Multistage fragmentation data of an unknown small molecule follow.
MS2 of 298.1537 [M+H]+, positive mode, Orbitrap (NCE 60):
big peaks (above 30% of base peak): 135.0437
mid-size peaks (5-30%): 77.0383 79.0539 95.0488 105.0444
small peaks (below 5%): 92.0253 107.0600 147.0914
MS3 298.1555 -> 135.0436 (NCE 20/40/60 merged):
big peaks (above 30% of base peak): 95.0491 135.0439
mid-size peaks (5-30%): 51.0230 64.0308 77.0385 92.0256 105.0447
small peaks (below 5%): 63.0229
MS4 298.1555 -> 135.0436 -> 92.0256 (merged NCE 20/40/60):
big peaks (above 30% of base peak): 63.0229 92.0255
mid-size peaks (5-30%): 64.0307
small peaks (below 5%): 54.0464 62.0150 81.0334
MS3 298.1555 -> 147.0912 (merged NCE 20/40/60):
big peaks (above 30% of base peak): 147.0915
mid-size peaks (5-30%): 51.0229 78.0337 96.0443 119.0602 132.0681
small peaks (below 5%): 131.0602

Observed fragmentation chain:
C17H20N3O2+ -(C9H13N3)-> C8H7O2+ -(C2H3O)-> C6H4O+
C17H20N3O2+ -(C8H9NO2)-> C9H11N2+
1. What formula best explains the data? C17H19N3O2
2. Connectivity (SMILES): COc1ccccc1C(=O)NC1CCN(c2ccccn2)C1
